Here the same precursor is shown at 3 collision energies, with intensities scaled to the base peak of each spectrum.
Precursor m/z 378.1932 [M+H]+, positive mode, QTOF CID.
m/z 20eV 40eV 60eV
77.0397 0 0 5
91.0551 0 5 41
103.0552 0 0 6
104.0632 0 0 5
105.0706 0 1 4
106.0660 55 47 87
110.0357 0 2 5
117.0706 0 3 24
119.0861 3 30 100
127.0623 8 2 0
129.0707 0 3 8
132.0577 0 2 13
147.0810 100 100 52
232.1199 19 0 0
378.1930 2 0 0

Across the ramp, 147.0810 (C10H11O+) is the base peak at the low end and 119.0861 (C9H11+) at the high end.
{"fragments": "232.1199 C11H14N5O+; 147.0810 C10H11O+; 119.0861 C9H11+; 117.0706 C9H9+; 106.0660 C7H8N+; 91.0551 C7H7+", "formula": "C21H23N5O2", "smiles": "Cc1cccc2c1OCCC2NC(=O)Nc1ccn(CCc2ccncc2)n1"}
